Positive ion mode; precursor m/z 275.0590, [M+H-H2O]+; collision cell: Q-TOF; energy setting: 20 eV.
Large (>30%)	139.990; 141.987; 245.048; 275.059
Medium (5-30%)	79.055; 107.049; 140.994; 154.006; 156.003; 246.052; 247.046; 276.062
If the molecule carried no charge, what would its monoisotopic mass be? 292.0615. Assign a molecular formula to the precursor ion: C14H12ClN2O2+. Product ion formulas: 245.048 C13H10ClN2O+; 139.990 C6H3ClNO+; 107.049 C7H7O+; 79.055 C6H7+. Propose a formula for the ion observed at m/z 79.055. C6H7+. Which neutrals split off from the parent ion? CH2O (formaldehyde) to 245.048. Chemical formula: C14H13ClN2O3. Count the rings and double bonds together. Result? 9. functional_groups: amide, alcohol, methoxy, benzene ring, pyridine, aryl chloride. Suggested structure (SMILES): COc1ccc(NC(=O)c2ccncc2Cl)cc1CO.
